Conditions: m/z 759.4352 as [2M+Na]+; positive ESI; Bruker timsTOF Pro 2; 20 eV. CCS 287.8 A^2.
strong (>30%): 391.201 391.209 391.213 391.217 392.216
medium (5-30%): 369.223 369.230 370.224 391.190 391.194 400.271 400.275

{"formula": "C21H28N4O2"}
